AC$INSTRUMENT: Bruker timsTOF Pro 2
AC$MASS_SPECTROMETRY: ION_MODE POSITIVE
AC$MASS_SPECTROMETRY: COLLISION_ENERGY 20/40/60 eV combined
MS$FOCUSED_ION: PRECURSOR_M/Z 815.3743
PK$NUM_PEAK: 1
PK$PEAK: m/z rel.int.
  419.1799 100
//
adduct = [2M+Na]+
formula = C20H24N6O3
